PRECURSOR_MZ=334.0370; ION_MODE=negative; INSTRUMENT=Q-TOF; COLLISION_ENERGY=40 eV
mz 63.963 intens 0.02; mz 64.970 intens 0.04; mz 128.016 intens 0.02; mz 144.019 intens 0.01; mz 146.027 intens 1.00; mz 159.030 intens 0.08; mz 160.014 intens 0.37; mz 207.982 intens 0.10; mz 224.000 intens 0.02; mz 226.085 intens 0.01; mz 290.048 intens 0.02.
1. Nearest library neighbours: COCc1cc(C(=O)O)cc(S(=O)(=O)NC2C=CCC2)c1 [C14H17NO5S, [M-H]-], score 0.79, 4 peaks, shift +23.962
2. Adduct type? [M-H]-
3. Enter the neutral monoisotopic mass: 335.0439
4. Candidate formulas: C13H12F3NO4S (+1.1 ppm), C10H11ClF5N3O2 (-5.1 ppm), C11H15ClF4NO2P (-6.7 ppm), C13H9F4NO5 (+7.7 ppm); 91 CHNOPSFCl formulas within 10 ppm
5. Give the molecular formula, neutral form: C13H12F3NO4S
6. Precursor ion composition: C13H11F3NO4S-
7. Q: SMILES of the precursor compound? O=C(O)c1cc(C(F)(F)F)cc(S(=O)(=O)NC2C=CCC2)c1
8. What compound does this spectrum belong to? 3-[(cyclopent-2-en-1-yl)sulfamoyl]-5-(trifluoromethyl)benzoic acid
